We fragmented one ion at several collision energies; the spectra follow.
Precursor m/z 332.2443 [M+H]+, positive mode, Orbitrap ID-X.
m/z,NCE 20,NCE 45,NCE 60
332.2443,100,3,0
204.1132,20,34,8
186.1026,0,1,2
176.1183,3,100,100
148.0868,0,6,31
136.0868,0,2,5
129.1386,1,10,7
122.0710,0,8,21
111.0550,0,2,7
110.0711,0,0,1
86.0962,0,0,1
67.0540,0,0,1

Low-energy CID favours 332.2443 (C18H30N5O+), whereas high-energy CID favours 176.1183 (C10H14N3+).
{"formula": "C18H29N5O", "name": "4-METHYL-2-[3-(4-PROPYLPIPERAZINE-1-CARBONYL)PIPERIDIN-1-YL]PYRIMIDINE", "smiles": "CCCN1CCN(C(=O)C2CCCN(c3nccc(C)n3)C2)CC1"}
